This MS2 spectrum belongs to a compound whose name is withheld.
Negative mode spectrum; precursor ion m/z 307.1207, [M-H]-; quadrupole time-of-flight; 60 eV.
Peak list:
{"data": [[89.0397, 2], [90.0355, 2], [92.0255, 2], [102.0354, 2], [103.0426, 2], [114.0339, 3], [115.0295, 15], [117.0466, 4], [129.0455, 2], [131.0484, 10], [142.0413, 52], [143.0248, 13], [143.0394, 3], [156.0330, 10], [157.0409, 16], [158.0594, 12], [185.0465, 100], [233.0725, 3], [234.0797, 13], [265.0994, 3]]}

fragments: 185.0465 C9H5N4O-; 142.0413 C8H4N3-; 131.0484 C9H7O-; 114.0339 C8H4N-
formula: C17H16N4O2
groups: amide; methoxy; benzene ring
smiles: c1ccc(COC)cc1C(=O)Nc1cccc(-c2nnc[nH]2)c1
